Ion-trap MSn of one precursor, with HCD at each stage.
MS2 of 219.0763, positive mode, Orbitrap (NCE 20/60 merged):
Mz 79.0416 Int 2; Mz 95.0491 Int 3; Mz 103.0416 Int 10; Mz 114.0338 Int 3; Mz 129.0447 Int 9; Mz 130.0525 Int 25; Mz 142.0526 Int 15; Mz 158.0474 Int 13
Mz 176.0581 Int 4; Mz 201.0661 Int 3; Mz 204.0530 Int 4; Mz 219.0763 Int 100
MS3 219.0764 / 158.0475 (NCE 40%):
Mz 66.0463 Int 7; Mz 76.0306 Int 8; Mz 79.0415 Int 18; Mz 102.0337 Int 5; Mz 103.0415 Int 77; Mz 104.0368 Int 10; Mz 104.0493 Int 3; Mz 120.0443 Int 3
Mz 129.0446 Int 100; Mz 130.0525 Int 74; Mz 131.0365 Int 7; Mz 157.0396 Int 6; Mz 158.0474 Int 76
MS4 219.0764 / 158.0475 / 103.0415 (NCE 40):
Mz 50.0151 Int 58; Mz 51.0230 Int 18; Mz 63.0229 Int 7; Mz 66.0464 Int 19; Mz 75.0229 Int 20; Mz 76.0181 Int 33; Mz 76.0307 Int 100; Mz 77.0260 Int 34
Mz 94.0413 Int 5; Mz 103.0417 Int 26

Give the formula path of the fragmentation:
C11H11N2O3+, minus C2H5O2 gives C9H6N2O+, minus C2HNO gives C7H5N+
1. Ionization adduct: [M+H]+
2. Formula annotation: C11H10N2O3
3. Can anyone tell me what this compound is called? 1-(3-methoxyphenyl)-1H-pyrazole-3-carboxylic acid
4. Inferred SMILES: COc1cccc(-n2ccc(C(=O)O)n2)c1
